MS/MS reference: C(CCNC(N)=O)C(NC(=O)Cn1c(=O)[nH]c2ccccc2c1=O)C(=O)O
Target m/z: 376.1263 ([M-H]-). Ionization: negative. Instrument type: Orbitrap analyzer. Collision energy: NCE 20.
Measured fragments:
131.0816 28 <C5H11N2O2->, 157.0396 2, 157.0607 6, 174.0870 54 <C6H12N3O3->, 200.0450 10 <C10H6N3O2->, 201.0291 100, 297.0976 2 <C15H13N4O3->, 314.1238 2 <C15H16N5O3->, 315.1079 3 <C15H15N4O4->, 333.1183 20 <C15H17N4O5->, 341.0873 3 <C16H13N4O5->, 358.1131 2 <C16H16N5O5->, 359.0974 32 <C16H15N4O6->, 376.1236 18 <C16H18N5O6->
